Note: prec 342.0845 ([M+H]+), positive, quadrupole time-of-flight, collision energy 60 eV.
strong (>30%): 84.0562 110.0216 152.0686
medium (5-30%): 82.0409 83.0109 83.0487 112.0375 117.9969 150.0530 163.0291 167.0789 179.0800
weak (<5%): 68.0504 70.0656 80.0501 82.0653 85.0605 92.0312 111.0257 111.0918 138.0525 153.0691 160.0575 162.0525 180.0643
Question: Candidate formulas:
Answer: C10H14F3N5O3S (+0.8 ppm), C7H15F4N5O4S (-2.5 ppm), C13H22ClFNO2PS (-2.7 ppm), C9H19ClF3N3O3S (-4.5 ppm), C15H12ClN7O (-5.8 ppm); 89 CHNOPSFCl formulas within 10 ppm
Question: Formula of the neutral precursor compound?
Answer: C10H14F3N5O3S
Question: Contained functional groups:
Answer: lactam, sulfonamide, trifluoromethyl
Question: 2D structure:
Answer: Cn1nncc1S(=O)(=O)NC1CCCN(CC(F)(F)F)C1=O
